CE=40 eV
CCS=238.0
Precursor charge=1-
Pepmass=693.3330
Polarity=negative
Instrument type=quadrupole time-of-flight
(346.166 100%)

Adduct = [2M-H]-
Formula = C17H24F3NO3
Rdbe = 5
